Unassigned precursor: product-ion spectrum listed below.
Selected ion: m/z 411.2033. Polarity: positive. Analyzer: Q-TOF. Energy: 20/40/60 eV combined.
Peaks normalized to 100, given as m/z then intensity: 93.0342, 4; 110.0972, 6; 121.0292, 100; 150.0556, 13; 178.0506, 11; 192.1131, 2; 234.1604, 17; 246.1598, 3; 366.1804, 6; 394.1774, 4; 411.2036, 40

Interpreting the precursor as [M+H]+ gives M = 411.2033 - 1.0073, i.e. 410.1960 Da.
Filtering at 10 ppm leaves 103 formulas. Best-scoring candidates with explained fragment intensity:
C15H26N10O2S -0.2 ppm, 100%
C19H27FN4O5 -1.3 ppm, 100%
C22H26N4O4 +1.5 ppm, 100%
C20H31N2O5P -2.5 ppm, 100%
Tie-break: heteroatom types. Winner C22H26N4O4 (+1.5 ppm, RDBE 12); runner-up C15H26N10O2S needs more element kinds.
Interpretation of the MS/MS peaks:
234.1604 C13H20N3O+, loss of C9H7NO3
178.0506 C9H8NO3+, loss of C13H19N3O
150.0556 C8H8NO2+, loss of C14H19N3O2
121.0292 C7H5O2+, loss of C15H22N4O2
110.0972 C7H12N+, loss of C15H15N3O4
Pretty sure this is NC(=O)COc1ccccc1C(=O)N1CC2CCCC2(c2nc(CC3CC3)no2)C1 - formula checks out as C22H26N4O4.
